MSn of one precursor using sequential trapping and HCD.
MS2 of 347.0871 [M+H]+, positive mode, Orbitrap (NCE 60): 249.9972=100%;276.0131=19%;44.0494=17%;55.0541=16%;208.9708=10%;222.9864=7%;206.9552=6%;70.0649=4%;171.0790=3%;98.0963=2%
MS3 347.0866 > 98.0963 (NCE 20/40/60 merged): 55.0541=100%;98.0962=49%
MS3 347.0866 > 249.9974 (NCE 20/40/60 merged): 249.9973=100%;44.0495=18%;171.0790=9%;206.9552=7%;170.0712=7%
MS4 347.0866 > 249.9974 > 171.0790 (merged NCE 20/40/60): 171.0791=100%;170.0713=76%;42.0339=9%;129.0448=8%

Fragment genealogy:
C16H20BrN4+ -(C10H8BrN3)-> C6H12N+
C16H20BrN4+ -(C6H11N)-> C10H9BrN3+ -(Br)-> C10H9N3+
1. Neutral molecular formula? C16H19BrN4
2. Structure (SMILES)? Brc1ccc2ncnc(N3CCN(C4CCC4)CC3)c2c1
